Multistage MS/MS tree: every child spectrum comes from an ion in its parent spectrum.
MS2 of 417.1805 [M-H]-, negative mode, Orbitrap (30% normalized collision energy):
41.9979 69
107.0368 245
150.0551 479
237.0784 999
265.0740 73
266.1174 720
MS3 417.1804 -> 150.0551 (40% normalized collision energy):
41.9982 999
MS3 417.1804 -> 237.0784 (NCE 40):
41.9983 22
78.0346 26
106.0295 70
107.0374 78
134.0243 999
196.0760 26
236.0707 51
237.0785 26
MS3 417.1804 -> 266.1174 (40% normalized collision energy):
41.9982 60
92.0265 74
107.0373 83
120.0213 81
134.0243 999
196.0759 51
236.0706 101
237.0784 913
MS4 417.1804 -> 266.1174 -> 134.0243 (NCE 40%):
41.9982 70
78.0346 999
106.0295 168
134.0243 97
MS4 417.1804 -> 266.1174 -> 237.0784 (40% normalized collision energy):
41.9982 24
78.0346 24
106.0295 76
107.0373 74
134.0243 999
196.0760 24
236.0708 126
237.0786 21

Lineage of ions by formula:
C25H25N2O4- -(C17H17NO2)-> C8H8NO2-
C25H25N2O4- -(C10H14NO2)-> C15H11NO2-
C25H25N2O4- -(C8H9NO2)-> C17H16NO2- -(C10H12)-> C7H4NO2-
C25H25N2O4- -(C8H9NO2)-> C17H16NO2- -(C2H5)-> C15H11NO2-
{"formula": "C25H26N2O4", "smiles": "CCOc1ccc(NC(=O)C(Cc2ccccc2)NC(=O)c2ccc(OC)cc2)cc1"}
